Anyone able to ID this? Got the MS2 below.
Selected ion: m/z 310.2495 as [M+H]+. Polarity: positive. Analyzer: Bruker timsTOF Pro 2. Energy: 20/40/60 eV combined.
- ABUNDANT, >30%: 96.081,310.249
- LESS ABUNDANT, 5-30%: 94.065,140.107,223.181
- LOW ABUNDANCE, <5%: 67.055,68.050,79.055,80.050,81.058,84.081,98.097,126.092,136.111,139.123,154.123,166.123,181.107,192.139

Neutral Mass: 309.2416
Diagnostic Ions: 84.081 = tetrahydropyridinium (piperidine type)
Formula: C17H31N3O2
Rdbe: 4
Smiles: CN1CCC(CC(=O)NC2CCCC2N2CCC(O)C2)CC1
